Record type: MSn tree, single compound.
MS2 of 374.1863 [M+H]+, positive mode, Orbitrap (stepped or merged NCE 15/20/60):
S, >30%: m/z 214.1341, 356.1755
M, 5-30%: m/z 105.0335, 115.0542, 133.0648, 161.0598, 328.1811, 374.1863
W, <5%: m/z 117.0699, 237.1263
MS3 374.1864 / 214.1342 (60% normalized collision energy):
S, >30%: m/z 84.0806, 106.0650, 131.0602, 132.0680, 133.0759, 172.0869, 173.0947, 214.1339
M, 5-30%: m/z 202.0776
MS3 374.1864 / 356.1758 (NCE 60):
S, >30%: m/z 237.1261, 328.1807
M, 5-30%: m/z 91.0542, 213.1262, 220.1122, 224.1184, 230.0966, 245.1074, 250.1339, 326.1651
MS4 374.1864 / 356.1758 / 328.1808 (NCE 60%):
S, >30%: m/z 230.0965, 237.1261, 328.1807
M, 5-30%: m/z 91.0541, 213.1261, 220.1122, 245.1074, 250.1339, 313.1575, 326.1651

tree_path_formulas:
C23H24N3O2+, minus C10H8O2 gives C13H16N3+
C23H24N3O2+, minus H2O gives C23H22N3O+, minus CO gives C22H22N3+
Assigned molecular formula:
C23H23N3O2
Assigned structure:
c1(-c2ccccc2NC(=O)CCC(=O)c2ccccc2)cn2c(n1)CCCC2
